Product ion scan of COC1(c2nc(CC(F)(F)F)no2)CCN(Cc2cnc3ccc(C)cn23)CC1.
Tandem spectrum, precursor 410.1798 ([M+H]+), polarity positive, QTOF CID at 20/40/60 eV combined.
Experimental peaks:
s (over 30%): m/z 133.076 [C8H9N2+] 410.181 [C19H23F3N5O2+]
m (5 to 30%): m/z 145.076 [C9H9N2+] 205.059 [C8H8F3N2O+] 248.101 [C10H13F3N3O+] 278.111 [C11H15F3N3O2+]
w (up to 5%): m/z 92.050 [C6H6N+] 147.092 [C9H11N2+] 246.085 [C10H11F3N3O+]
Ion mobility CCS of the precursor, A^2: 198.1
